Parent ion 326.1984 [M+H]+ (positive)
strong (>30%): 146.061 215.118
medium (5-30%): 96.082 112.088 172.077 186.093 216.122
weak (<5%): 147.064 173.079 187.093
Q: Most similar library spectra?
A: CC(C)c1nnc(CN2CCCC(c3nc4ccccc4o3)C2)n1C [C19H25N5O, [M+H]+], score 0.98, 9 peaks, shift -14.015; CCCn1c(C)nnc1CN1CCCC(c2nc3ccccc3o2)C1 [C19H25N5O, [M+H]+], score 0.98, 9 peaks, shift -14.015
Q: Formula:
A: C18H23N5O
Q: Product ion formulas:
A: 215.118 C13H15N2O+, 172.077 C11H10NO+, 146.061 C9H8NO+, 112.088 C5H10N3+, 96.082 C6H10N+
Q: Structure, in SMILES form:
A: CCc1nnc(CN2CCCC(c3nc4ccccc4o3)C2)n1C
Q: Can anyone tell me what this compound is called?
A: 2-{1-[(5-ethyl-4-methyl-4H-1,2,4-triazol-3-yl)methyl]piperidin-3-yl}-1,3-benzoxazole
Q: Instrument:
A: Bruker timsTOF Pro 2
Q: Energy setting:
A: 40 eV
Q: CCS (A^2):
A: 178.5
